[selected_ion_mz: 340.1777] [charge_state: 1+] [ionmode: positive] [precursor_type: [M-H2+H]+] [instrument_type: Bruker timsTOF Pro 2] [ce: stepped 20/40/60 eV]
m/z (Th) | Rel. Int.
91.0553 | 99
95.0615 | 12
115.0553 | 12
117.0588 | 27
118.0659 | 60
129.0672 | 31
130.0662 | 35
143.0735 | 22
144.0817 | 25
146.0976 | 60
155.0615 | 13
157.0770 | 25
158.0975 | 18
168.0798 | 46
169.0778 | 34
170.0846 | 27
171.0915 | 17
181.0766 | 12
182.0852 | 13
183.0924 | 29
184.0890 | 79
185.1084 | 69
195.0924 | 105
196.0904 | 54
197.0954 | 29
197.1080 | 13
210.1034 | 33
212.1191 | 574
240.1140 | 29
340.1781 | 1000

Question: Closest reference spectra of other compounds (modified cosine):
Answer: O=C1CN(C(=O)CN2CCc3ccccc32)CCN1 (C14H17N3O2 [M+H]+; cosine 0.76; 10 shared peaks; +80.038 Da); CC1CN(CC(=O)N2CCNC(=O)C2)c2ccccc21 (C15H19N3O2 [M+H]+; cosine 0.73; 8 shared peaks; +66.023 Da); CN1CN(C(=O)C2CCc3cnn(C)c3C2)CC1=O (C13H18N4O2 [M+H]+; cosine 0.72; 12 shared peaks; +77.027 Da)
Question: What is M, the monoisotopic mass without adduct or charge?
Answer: 341.1852
Question: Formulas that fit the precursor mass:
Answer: C18H23N5O2 (+2.6 ppm), C13H24ClN9 (+5.1 ppm), C15H24F5N3 (-8.7 ppm); 32 CHNOPSFCl formulas within 10 ppm
Question: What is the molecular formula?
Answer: C18H23N5O2
Question: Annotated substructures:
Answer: methoxy, benzene ring, pyrazole
Question: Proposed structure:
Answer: CCc1c(NCc2nc(CCOC)no2)cnn1-c1ccccc1C
Question: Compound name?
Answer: 5-ethyl-N-{[3-(2-methoxyethyl)-1,2,4-oxadiazol-5-yl]methyl}-1-(2-methylphenyl)-1H-pyrazol-4-amine
